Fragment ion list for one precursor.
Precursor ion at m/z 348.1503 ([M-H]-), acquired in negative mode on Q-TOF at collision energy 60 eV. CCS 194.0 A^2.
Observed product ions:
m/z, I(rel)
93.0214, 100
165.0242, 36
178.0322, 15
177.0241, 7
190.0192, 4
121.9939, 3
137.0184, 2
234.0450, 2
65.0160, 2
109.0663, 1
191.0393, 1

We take [M-H]-, so the intact neutral weighs 348.1503 + 1.0073 = 349.1576 Da.
Mass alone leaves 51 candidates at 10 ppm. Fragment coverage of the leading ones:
C16H29ClNO3P +0.6 ppm, 100%
C16H23N5O2S +0.9 ppm, 100%
C13H21F2N5O4 +4.1 ppm, 100%
C13H25Cl2N7 +7.8 ppm, 99%
Tied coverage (C16H23N5O2S / C13H21F2N5O4). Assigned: C16H23N5O2S | +0.9 ppm | RDBE 8
Candidate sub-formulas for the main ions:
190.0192 C7H4N5S-, loss of C9H18O2
177.0241 C7H5N4S-, loss of C9H17NO2
165.0242 C6H5N4S-, loss of C10H17NO2
These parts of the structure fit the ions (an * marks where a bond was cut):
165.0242 *c1sc(-c2nnc[nH]2)nc1C
ID: Cc1nc(-c2nnc[nH]2)sc1C(=O)NCCOC1CCCCC1C  FORMULA: C16H23N5O2S
